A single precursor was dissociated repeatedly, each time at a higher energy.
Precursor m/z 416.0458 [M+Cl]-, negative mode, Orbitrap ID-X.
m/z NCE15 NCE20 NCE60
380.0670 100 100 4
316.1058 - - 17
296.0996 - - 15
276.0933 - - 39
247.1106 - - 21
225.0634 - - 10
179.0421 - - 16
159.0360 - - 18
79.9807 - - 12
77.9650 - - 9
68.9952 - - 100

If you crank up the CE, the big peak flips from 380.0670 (C17H13F3N3O2S-) to 68.9952 (CF3-).
{"formula": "C17H14F3N3O2S", "class": "Azoles / Pyrazoles", "smiles": "Cc1ccc(-c2cc(C(F)(F)F)nn2-c2ccc(S(N)(=O)=O)cc2)cc1", "name": "celecoxib"}
